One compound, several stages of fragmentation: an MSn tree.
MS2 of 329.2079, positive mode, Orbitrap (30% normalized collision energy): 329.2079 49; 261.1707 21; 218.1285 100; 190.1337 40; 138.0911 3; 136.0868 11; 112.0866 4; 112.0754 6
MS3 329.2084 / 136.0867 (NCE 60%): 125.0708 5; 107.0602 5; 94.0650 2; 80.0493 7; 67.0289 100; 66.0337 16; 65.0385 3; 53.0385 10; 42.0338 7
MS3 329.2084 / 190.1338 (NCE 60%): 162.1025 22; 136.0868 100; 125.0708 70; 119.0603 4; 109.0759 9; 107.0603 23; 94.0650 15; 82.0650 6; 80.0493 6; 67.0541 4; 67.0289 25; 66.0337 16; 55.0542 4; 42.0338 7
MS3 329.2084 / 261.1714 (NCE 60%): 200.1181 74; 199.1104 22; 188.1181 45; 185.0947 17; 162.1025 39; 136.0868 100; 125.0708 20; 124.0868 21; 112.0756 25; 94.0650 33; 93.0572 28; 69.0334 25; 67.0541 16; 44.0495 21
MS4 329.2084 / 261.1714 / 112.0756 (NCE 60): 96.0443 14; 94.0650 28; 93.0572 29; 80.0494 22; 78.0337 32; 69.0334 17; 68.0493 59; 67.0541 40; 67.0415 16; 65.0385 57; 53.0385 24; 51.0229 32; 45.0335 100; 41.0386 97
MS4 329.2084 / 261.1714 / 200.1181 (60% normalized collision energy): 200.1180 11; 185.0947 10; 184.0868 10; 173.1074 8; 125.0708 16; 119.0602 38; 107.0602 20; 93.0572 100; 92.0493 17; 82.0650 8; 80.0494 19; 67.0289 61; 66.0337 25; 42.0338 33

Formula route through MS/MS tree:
C17H25N6O+, minus C10H15N3O gives C7H10N3+
C17H25N6O+, minus C6H9N3O gives C11H16N3+
C17H25N6O+, minus C3H4N2 gives C14H21N4O+, minus C8H11N3 gives C6H10NO+
C17H25N6O+, minus C3H4N2 gives C14H21N4O+, minus C2H7NO gives C12H14N3+
adduct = [M+H]+
formula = C17H24N6O
smiles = C1(C(=O)NCCn2cccn2)CCN(c2nc(C)cc(C)n2)CC1
